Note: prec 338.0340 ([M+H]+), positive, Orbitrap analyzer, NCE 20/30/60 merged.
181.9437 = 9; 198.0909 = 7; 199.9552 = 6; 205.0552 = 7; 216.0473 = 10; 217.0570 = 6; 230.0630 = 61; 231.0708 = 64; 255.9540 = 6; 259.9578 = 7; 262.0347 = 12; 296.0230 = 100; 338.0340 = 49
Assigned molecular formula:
C15H15NO2S3
Degrees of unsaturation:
9
Chemical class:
Phenol ethers / Anisoles
Predicted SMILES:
COc1ccc2c(c1)N(C(C)=O)C(C)(C)c1ssc(=S)c1-2
